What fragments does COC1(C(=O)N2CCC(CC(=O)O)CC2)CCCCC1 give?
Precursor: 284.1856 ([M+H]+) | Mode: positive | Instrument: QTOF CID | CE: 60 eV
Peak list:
65.039 5 C5H5+
67.054 14 C5H7+
77.038 24 C6H5+
79.054 94 C6H7+
81.070 100 C6H9+
82.065 42 C5H8N+
85.065 36 C5H9O+
91.055 5 C7H7+
95.050 5 C6H7O+
109.065 8 C7H9O+
124.076 4 C7H10NO+
224.165 4 C13H22NO2+
Collision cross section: 166.4
